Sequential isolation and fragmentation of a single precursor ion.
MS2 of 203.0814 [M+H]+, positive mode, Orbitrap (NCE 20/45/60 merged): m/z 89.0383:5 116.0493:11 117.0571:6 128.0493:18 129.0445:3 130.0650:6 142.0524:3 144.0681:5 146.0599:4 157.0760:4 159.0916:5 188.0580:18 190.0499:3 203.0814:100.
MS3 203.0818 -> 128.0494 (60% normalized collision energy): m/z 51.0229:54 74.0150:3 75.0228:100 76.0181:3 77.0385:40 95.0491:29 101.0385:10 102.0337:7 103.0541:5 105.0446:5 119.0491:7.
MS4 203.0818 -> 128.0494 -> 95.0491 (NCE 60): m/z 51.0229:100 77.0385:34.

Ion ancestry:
C11H11N2O2+ -(C2H5NO2)-> C9H6N+
Q: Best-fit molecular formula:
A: C11H10N2O2
Q: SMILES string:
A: CNc1cc(C(=O)O)c2ccccc2n1
Q: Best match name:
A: 2-(methylamino)quinoline-4-carboxylic acid
